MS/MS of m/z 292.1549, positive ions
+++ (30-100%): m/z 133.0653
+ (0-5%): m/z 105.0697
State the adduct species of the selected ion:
[M+H]+
Formulas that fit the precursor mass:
C16H21NO4 (+1.9 ppm), C10H22N5O3P (+5.5 ppm), C9H18FN7O3 (+7.2 ppm), C7H20F3N7S (+8.0 ppm); 17 CHNOPSFCl formulas within 10 ppm
Based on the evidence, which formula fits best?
C16H21NO4
Give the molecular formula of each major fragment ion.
133.0653 C9H9O+; 105.0697 C8H9+
SMILES:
Cc1ccc(C)c(C(=O)N(CC(=O)O)C2CCOCC2)c1
Instrument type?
Bruker timsTOF Pro 2
CE:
20 eV
Collision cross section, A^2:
165.3
